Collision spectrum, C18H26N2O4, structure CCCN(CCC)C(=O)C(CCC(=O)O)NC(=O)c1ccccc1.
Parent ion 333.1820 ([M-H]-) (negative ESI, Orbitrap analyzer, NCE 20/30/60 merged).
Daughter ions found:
333.1805/100 <C18H25N2O4->
121.0291/49
232.0606/31 <C12H10NO4->
160.0400/27 <C9H6NO2->
116.0503/25 <C8H6N->
261.1597/22 <C15H21N2O2->
188.0710/20 <C11H10NO2->
120.0450/15 <C7H6NO->
71.0134/12 <C3H3O2->
170.0607/6 <C11H8NO->
41.9981/5 <CNO->
289.1909/5 <C17H25N2O2->
